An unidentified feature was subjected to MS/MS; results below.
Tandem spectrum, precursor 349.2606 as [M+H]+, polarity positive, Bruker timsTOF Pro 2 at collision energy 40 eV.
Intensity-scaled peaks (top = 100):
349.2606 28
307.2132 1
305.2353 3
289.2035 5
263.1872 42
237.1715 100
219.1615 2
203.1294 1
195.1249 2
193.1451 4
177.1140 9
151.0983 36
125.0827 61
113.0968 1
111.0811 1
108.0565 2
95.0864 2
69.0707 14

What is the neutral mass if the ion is [M+H]+? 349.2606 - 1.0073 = 348.2533 Da.
Candidates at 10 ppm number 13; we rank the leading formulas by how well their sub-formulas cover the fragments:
C19H32N4O2 +2.3 ppm, 100%
C17H37N2O3P -2.5 ppm, 100%
C12H32N10S +0.3 ppm, 80%
C17H31F3N4 +9.3 ppm, 80%
Parsimony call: C19H32N4O2 (+2.3 ppm, RDBE 6) beats C17H37N2O3P, which covers the fragments equally but needs more heteroatom kinds.
Given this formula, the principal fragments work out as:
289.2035 C16H25N4O+, loss of C3H8O
263.1872 C14H23N4O+, loss of C5H10O
237.1715 C12H21N4O+, loss of C7H12O
193.1451 C10H17N4+, loss of C9H16O2
177.1140 C9H13N4+, loss of C10H20O2
151.0983 C7H11N4+, loss of C12H22O2
125.0827 C5H9N4+, loss of C14H24O2
69.0707 C5H9+, loss of C14H24N4O2
Proposed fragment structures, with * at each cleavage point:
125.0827 *Nc1ncc(C)c(N*)n1
Our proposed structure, Cc1cnc(NC2CC(C)OC(C)C2)nc1NC1CC(C)OC(C)C1, matches the formula C19H32N4O2.
Stereochemistry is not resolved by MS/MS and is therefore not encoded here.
